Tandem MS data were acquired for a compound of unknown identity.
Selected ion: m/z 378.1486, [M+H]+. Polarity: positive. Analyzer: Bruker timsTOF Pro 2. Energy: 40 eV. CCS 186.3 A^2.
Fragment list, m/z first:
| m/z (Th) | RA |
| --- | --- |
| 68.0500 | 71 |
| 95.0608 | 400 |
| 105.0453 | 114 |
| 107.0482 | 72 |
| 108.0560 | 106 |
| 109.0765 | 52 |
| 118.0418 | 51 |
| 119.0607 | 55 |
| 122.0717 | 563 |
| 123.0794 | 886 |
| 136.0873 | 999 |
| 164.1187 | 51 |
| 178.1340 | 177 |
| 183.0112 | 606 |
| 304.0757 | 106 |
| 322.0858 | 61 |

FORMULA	C18H23N3O4S
SMILES	Cc1ccc(C(=O)O)cc1S(=O)(=O)Nc1cnn(CC(C)C)c1C1CC1
